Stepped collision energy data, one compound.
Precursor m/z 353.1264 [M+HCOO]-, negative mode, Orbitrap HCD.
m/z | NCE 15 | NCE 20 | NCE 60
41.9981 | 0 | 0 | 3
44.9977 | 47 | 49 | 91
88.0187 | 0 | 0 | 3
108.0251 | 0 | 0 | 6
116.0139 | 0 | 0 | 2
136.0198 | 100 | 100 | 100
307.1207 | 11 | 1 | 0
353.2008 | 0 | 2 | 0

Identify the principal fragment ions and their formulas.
307.1207 C14H16FN4O3-
Which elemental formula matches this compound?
C14H17FN4O3
Canonical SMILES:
NCC1CN(C(=O)NCc2noc3ccc(F)cc23)CCO1
